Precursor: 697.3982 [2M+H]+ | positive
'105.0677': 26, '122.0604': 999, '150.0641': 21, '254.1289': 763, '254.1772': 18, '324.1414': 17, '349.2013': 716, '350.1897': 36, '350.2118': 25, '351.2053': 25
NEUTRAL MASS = 348.1950
FORMULA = C21H24N4O
PRECURSOR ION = C42H49N8O2+
FRAGMENTS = 349.2013 C21H25N4O+, 254.1289 C15H16N3O+, 122.0604 C7H8NO+
GROUPS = amide, benzene ring, imidazole
SMILES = Cc1ccc(C(=O)N2CCc3c(ncn3CCc3ccccc3)C2)n1C
INSTRUMENT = Bruker timsTOF Pro 2
COLLISION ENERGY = 60 eV
